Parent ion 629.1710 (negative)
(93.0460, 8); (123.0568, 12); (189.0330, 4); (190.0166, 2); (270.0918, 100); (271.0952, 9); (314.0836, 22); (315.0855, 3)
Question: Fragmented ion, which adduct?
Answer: [2M-H]-
Question: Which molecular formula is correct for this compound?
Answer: C12H17N3O5S
Question: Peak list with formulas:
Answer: 270.0918 C11H16N3O3S-, 189.0330 C6H9N2O3S-, 123.0568 C6H7N2O-, 93.0460 C5H5N2-
Question: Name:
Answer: 1-{5H,6H,7H-pyrazolo[3,2-b][1,3]oxazine-3-sulfonyl}piperidine-3-carboxylic acid
Question: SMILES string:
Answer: O=C(O)C1CCCN(S(=O)(=O)c2cnn3c2OCCC3)C1
Question: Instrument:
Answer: Bruker timsTOF Pro 2
Question: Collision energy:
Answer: 60 eV
Question: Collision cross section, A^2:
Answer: 227.2
